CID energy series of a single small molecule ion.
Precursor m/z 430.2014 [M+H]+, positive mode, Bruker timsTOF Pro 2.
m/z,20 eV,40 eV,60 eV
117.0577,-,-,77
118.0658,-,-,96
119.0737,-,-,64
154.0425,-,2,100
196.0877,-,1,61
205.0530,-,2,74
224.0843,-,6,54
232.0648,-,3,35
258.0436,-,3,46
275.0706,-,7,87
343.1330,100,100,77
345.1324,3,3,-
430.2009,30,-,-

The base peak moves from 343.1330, C18H20ClN4O+, at the lowest energy to 154.0425, C8H9ClN+, at the highest.
{"formula": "C22H28ClN5O2", "name": "6-{[2-(2-chlorophenyl)-2-(morpholin-4-yl)ethyl]amino}-N-cyclopentylpyridazine-3-carboxamide", "smiles": "N(C(=O)c1ccc(NCC(c2ccccc2Cl)N2CCOCC2)nn1)C1CCCC1"}
